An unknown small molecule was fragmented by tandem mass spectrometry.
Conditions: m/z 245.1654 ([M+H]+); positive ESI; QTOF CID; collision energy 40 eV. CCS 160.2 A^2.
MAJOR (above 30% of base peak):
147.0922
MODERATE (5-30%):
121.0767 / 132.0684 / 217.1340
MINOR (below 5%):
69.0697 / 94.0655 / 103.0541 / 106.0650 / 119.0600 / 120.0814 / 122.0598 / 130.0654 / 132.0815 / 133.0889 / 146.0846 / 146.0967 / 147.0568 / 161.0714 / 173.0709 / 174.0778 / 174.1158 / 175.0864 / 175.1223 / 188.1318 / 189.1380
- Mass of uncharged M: 244.1576
- Which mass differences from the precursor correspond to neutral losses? C2H4 (ethylene) to 217.1340
- what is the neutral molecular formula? C15H20N2O
- What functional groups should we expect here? amide; aniline nitrogen; benzene ring
- Which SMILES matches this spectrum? CC(C(=O)Nc1ccc2c(c1)CCCN2)C1CC1
